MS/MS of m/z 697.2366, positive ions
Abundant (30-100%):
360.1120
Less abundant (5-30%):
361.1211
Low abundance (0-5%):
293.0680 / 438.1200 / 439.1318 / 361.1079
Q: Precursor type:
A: [2M+Na]+
Q: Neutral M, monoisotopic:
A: 337.1227
Q: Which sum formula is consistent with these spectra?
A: C19H16FN3O2
Q: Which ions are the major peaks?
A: 360.1120 C19H16FN3NaO2+
Q: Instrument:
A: Bruker timsTOF Pro 2
Q: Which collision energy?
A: 40 eV
Q: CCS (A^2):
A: 256.5
